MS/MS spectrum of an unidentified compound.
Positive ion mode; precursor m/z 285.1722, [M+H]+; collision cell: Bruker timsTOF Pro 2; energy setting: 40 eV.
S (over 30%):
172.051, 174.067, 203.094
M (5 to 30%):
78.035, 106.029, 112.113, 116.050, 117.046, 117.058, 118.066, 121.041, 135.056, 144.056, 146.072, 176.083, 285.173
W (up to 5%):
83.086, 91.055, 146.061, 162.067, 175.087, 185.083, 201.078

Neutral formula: C16H20N4O
Translate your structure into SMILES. CN(C(=O)c1ccc(-n2cccn2)nc1)C1CCCCC1
